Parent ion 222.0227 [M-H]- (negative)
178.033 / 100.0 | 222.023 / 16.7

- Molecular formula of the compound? C10H9NO3S
- Major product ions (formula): 178.033 C9H8NOS-
- Give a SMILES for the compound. CC1Sc2ccc(C(=O)O)cc2NC1=O
- Instrument: Orbitrap ID-X
- CE: 20% (normalized)
